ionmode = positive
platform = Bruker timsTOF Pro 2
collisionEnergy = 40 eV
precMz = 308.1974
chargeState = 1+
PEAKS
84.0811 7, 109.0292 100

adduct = [M+H]+
formula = C16H25N3O3
fragments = 109.0292 C6H5O2+, 84.0811 C5H10N+
diagnostic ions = 84.0811 = tetrahydropyridinium (piperidine type)
smiles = C(=O)(NCC(C)C)N1CCC(NC(=O)c2ccoc2C)CC1
